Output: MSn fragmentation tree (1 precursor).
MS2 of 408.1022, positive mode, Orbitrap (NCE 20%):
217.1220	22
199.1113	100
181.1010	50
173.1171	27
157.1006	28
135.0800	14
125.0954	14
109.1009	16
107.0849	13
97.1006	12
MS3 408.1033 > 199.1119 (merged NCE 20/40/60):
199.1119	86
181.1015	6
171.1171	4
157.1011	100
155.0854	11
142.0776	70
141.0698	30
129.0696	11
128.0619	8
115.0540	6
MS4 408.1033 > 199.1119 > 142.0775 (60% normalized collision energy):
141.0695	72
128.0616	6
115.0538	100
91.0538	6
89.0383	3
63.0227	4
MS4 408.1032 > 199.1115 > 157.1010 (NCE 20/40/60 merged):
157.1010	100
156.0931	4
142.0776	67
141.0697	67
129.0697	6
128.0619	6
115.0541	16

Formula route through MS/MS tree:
C20H23ClNO4S+ -(C6H8ClNO3S)-> C14H15O+ -(C3H5O)-> C11H10+
C20H23ClNO4S+ -(C6H8ClNO3S)-> C14H15O+ -(C2H2O)-> C12H13+
The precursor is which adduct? [M+H]+. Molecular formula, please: C20H22ClNO4S. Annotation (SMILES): Cc1ccc2c(c1CCC(=O)O)CCC(NS(=O)(=O)c1ccc(Cl)cc1)C2. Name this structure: terutroban.
